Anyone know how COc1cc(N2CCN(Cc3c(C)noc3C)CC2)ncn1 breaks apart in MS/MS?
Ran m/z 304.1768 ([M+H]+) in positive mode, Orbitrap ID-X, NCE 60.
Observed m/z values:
over 30%:
68.049
5 to 30%:
43.018 / 110.060 / 111.055 / 152.082 / 195.124
up to 5%:
124.050 / 138.066
